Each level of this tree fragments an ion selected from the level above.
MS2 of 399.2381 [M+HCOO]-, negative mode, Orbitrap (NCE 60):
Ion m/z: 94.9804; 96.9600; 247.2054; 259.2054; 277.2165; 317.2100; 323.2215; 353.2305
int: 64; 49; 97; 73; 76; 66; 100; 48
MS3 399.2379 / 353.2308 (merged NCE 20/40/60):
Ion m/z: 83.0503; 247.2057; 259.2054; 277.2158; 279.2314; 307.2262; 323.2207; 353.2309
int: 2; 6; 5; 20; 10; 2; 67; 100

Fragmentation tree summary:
C21H35O7-, minus CH2O2 gives C20H33O5-
1. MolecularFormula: C20H34O5
2. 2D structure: C12(CO)CCC(C)C(C)(CCC(CO)CCO)C1CCC=C2C(=O)O
